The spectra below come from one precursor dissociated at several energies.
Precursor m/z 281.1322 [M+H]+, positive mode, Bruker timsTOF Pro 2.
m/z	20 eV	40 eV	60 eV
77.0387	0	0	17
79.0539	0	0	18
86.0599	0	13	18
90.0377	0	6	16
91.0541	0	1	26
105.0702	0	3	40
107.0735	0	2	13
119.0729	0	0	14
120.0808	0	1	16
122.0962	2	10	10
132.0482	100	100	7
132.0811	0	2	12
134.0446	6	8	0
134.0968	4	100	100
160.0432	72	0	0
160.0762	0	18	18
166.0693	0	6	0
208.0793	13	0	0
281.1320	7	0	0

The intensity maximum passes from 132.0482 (C5H10NOS+) at low energy to 134.0968 (C9H12N+) at high energy.
Major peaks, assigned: 208.0793 C11H14NOS+; 160.0762 C10H10NO+; 160.0432 C6H10NO2S+; 134.0968 C9H12N+; 132.0811 C9H10N+; 132.0482 C5H10NOS+; 120.0808 C8H10N+; 119.0729 C8H9N+
Proposed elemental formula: C14H20N2O2S
Which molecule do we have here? 2-({[(3,4-dimethylphenyl)carbamoyl]methyl}sulfanyl)-N,N-dimethylacetamide
Assigned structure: Cc1ccc(NC(=O)CSCC(=O)N(C)C)cc1C
